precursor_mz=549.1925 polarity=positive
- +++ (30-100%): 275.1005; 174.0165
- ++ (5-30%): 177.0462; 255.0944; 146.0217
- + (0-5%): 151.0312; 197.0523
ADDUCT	[2M+H]+
FORMULA	C12H13F3N2O2
PRECURSOR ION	C24H27F6N4O4+
FRAGMENTS	275.1005 C12H14F3N2O2+; 177.0462 C9H6FN2O+; 174.0165 C7H3F3NO+
SMILES	CC1COCCN1C(=O)c1cccnc1C(F)(F)F
NAME	3-methyl-4-[2-(trifluoromethyl)pyridine-3-carbonyl]morpholine
INSTRUMENT	Bruker timsTOF Pro 2
COLLISION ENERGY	stepped 20/40/60 eV
CCS	210.7
